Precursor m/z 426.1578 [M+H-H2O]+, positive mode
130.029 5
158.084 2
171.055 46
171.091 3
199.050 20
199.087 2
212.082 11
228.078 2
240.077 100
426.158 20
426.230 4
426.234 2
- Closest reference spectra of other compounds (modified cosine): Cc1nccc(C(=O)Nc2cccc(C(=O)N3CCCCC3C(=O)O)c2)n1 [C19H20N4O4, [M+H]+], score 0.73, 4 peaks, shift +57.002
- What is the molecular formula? C24H21N5O4
- Give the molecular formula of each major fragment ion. 240.077 C13H10N3O2+; 199.050 C11H7N2O2+; 171.055 C10H7N2O+
- Biosynthetic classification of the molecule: Alkaloids > Anthranilic acid alkaloids > Quinazoline alkaloids
- Which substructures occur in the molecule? lactam; secondary amine; benzene ring; pyrimidine
- Report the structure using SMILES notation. CC1NC2N(C1=O)c1ccccc1C21CC2C(=O)N(C)C(O1)c1nc3ccccc3c(=O)n12
- Compound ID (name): Cottoquinazoline F
- Known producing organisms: Aspergillus fischeri
- Which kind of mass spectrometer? Orbitrap ID-X
- CE: stepped or merged NCE 20/30/60
